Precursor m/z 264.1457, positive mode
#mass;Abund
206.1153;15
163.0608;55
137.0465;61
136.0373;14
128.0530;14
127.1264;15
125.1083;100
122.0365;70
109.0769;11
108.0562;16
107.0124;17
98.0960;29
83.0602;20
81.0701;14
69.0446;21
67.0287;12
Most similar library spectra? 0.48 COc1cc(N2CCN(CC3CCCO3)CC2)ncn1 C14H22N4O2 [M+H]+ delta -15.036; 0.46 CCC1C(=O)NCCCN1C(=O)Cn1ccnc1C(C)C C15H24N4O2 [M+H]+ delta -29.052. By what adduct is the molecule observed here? [M+H]+. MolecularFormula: C12H17N5O2. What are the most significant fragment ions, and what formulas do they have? 137.0465 C5H5N4O+, 98.0960 C6H12N+, 81.0701 C6H9+. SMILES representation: Cn1c(=O)[nH]c(=O)c2[nH]c(N3CCCCCC3)nc21. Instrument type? Bruker timsTOF Pro 2. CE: 60 eV. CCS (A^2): 163.8.
